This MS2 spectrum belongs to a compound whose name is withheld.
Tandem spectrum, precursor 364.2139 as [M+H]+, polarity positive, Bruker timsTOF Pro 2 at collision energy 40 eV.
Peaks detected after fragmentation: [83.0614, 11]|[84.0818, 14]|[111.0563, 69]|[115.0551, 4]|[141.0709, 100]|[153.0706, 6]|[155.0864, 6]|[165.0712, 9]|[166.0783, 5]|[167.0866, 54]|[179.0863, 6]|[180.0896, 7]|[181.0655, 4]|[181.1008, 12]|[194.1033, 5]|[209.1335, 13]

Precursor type [M+H]+; M(neutral) = 364.2139 - 1.0073 = 363.2066 Da.
Within 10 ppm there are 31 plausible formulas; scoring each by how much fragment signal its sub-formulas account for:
C18H26FN5O2 -1.2 ppm, 97%
C21H25N5O +2.0 ppm, 100%
C18H29N5OS -7.3 ppm, 94%
Of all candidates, C21H25N5O explains the product ions best (+2.0 ppm, RDBE 12).
Formulas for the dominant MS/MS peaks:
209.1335 C16H17+, loss of C5H9N5O
181.1008 C14H13+, loss of C7H13N5O
180.0896 C7H10N5O+, loss of C14H16
167.0866 C13H11+, loss of C8H15N5O
165.0712 C13H9+, loss of C8H17N5O
141.0709 C11H9+, loss of C10H17N5O
84.0818 C5H10N+, loss of C16H16N4O
Candidate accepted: c1ccc2ccccc2c1CC1(C)CCCN1C(=O)c1cn(CCN)nn1, C21H25N5O.
